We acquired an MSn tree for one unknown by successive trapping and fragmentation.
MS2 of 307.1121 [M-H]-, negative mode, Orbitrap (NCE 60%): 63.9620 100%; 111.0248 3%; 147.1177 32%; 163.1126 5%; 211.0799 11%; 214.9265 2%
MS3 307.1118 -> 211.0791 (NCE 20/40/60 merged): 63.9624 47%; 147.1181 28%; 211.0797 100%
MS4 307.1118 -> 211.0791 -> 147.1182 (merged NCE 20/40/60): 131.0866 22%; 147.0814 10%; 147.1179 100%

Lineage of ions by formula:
C15H19N2O3S- -(C4H4N2O)-> C11H15O2S- -(O2S)-> C11H15-
What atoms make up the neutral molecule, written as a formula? C15H20N2O3S. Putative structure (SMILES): Cc1ccc(C(C)(C)C)cc1S(=O)(=O)Nc1cnoc1C.
